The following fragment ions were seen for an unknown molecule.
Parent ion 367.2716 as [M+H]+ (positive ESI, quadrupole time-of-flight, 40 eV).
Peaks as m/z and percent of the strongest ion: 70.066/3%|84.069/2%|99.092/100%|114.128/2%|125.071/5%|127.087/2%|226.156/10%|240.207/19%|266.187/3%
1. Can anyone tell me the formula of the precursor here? C19H35N4O3+
2. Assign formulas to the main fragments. 240.207 C13H26N3O+; 226.156 C11H20N3O2+; 99.092 C5H11N2+
3. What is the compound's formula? C19H34N4O3
4. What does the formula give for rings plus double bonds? 5
5. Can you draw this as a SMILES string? CC1CC(C)CN(C(=O)CN2CCN(C(=O)NC3CCCOC3)CC2)C1
